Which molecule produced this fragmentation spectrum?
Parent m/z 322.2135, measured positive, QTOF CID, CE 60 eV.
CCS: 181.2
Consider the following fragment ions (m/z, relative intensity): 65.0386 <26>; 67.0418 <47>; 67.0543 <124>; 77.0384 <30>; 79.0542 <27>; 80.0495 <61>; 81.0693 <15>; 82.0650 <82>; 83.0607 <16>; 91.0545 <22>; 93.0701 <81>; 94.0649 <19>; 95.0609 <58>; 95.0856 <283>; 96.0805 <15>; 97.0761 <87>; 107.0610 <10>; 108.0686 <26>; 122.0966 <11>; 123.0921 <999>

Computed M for [M+H]+: 322.2135 - 1.0073 = 321.2062
Taking C17H27N3O3 from the 15 candidates at 10 ppm (+3.1 ppm error, RDBE 6).
Candidate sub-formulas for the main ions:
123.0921 C7H11N2+, loss of C10H17NO3
97.0761 C5H9N2+, loss of C12H19NO3
95.0856 C7H11+, loss of C10H17N3O3
82.0650 C5H8N+, loss of C12H20N2O3
67.0543 C5H7+, loss of C12H21N3O3
These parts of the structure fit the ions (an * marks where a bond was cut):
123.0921 *C(C)n1nc(C)cc1C
97.0761 *n1nc(C)cc1C
95.0856 *C1CCCCCC1*
67.0543 *CCCCC*
It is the C17H27N3O3 compound drawn as COC(=O)C1CCCCCC1NC(=O)C(C)n1nc(C)cc1C.
